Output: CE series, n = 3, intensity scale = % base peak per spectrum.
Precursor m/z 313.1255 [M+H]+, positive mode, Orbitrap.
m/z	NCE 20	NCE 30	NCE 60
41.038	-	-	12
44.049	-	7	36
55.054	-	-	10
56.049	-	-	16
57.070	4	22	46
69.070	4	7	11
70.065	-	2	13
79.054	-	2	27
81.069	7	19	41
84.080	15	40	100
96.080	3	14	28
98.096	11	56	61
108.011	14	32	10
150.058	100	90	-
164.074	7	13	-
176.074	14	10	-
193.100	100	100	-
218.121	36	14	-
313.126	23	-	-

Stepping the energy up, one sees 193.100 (C7H17N2O2S+) lose its lead to 84.080 (C5H10N+).
1. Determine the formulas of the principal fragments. 218.121 C10H20NO2S+, 193.100 C7H17N2O2S+, 176.074 C7H14NO2S+, 164.074 C6H14NO2S+, 150.058 C5H12NO2S+, 108.011 C2H6NO2S+, 98.096 C6H12N+, 96.080 C6H10N+
2. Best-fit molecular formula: C11H24N2O4S2
3. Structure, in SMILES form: CCCCS(=O)(=O)N1CCCCC1CNS(C)(=O)=O
